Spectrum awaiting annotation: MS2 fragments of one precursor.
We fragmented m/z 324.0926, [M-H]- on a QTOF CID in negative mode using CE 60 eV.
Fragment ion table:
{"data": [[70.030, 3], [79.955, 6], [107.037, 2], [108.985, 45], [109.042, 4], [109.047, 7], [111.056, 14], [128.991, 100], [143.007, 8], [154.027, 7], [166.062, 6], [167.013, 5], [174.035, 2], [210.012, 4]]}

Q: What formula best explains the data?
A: C15H17ClFN3O2
Q: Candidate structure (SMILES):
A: CN1CCN(C(=O)NC2CC2c2ccc(Cl)c(F)c2)CC1=O
